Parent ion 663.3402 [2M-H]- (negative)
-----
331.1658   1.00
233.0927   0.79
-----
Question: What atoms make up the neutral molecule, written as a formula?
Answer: C18H24N2O4
Question: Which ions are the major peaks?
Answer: 331.1658 C18H23N2O4-; 233.0927 C12H13N2O3-
Question: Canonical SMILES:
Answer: CC(NC(=O)CC1(O)CCCCC1)c1ccc2c(c1)NC(=O)CO2
Question: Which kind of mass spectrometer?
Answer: Bruker timsTOF Pro 2
Question: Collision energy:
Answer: 40 eV
Question: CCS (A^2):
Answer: 259.6
